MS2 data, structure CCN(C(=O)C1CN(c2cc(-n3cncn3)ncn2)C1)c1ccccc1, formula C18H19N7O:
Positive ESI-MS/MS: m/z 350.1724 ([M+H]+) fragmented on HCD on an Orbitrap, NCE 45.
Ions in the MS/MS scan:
55.0175 | 0.27
106.0647 | 0.09
120.0439 | 0.29
122.0960 | 0.27
125.0148 | 0.09
127.0352 | 0.20
132.0805 | 0.14
134.0961 | 0.58
136.0616 | 0.09
148.0612 | 0.16
148.0754 | 0.20
160.0754 | 0.27
160.1119 | 0.48
161.0708 | 0.08
163.0726 | 0.13
175.0727 | 0.70
176.1069 | 1.00
188.1068 | 0.53
